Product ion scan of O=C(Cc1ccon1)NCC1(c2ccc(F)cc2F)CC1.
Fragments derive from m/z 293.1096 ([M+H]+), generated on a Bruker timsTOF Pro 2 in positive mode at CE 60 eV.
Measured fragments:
mz 152.044 intens 46
mz 151.036 intens 69
mz 147.036 intens 44
mz 146.053 intens 45
mz 139.036 intens 117
mz 127.037 intens 999
mz 119.030 intens 225
mz 107.030 intens 58
mz 101.020 intens 65
mz 99.024 intens 100
mz 82.029 intens 28
CCS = 163.2
